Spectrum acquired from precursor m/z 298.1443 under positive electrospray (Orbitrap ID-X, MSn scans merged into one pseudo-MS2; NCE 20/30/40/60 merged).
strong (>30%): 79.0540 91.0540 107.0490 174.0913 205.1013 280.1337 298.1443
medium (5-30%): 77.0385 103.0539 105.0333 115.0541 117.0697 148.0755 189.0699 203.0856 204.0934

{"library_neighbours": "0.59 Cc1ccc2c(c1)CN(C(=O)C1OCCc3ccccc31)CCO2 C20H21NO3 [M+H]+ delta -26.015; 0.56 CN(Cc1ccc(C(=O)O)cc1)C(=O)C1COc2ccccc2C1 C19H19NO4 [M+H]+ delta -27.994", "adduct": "[M+H]+", "formula": "C18H19NO3", "fragments": "280.1337 C18H18NO2+; 205.1013 C16H13+; 174.0913 C11H12NO+; 117.0697 C9H9+; 115.0541 C9H7+; 107.0490 C7H7O+; 91.0540 C7H7+; 79.0540 C6H7+", "neutral_losses": "H2O (water) to 280.1337", "diagnostic_ions": "91.0540 = benzyl/tropylium, 77.0385 = phenyl", "class": "Pyrrolidines", "name": "L-Clausenamide", "smiles": "CN1C(=O)C(O)C(c2ccccc2)C1C(O)c1ccccc1", "main_genus": "Clausena"}
